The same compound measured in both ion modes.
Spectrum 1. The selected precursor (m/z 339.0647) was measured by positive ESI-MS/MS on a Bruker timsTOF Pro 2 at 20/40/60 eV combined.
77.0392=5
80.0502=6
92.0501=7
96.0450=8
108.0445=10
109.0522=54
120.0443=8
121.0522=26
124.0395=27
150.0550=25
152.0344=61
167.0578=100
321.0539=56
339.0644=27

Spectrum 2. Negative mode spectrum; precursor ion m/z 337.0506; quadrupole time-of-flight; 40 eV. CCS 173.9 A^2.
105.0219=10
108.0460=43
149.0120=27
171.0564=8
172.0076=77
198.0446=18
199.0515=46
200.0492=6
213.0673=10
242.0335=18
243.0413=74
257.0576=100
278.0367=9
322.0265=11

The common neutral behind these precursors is 338.0574 from 339.0647 as [M+H]+, 338.0579 from 337.0506 as [M-H]-.
Give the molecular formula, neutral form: C14H14N2O6S. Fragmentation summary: from the [M+H]+ precursor, 321.0539 C14H13N2O5S+; 167.0578 C8H9NO3+; 152.0344 C7H6NO3+; 124.0395 C6H6NO2+; 109.0522 C6H7NO+. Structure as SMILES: COc1ccc(S(=O)(=O)Nc2cc(C(=O)O)ccc2OC)cn1.
